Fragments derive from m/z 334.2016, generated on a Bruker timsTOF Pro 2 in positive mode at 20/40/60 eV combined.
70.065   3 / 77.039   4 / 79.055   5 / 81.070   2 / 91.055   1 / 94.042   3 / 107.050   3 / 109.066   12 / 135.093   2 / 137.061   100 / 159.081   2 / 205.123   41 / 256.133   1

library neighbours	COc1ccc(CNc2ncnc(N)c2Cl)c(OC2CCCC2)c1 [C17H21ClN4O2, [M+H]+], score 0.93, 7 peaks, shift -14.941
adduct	[M+H]+
candidate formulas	C19H27NO4 (+0.9 ppm), C16H28FNO5 (-2.5 ppm), C14H27F4NO3 (+4.9 ppm), C9H26ClF2N9 (-7.4 ppm), C14H25F2N5O2 (-9.9 ppm); 21 CHNOPSFCl formulas within 10 ppm
formula	C19H27NO4
precursor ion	C19H28NO4+
groups	amide; alcohol; methoxy; benzene ring
name	N-{[2-(cyclopentyloxy)-4-methoxyphenyl]methyl}-3-hydroxy-3-methylcyclobutane-1-carboxamide
smiles	COc1ccc(CNC(=O)C2CC(C)(O)C2)c(OC2CCCC2)c1
